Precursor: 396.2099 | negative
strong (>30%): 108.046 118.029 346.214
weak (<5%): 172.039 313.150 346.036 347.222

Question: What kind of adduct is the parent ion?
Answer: [M-H]-
Question: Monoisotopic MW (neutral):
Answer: 397.2177
Question: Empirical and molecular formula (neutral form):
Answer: C20H29F2N3O3
Question: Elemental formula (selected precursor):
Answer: C20H28F2N3O3-
Question: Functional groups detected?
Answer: amide, tertiary amine, benzene ring, piperazine
Question: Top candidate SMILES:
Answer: CC(C(=O)Nc1ccccc1OC(F)F)N1CCN(CC2CCOCC2)CC1
Question: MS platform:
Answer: Bruker timsTOF Pro 2
Question: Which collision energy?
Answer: 40 eV
Question: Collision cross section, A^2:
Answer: 200.9
